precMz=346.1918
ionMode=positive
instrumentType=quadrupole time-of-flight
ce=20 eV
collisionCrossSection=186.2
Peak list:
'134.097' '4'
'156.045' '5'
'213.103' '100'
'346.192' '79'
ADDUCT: [M+H]+
CANDIDATE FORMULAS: C22H23N3O (+1.2 ppm), C11H26ClF2N7O (-3.0 ppm), C14H24FN5O4 (+9.5 ppm); 36 CHNOPSFCl formulas within 10 ppm
FORMULA: C22H23N3O
SMILES: CC(CNC(=O)c1cccc2ncccc12)N1CCc2ccccc2C1
NAME: N-[2-(1,2,3,4-tetrahydroisoquinolin-2-yl)propyl]quinoline-5-carboxamide
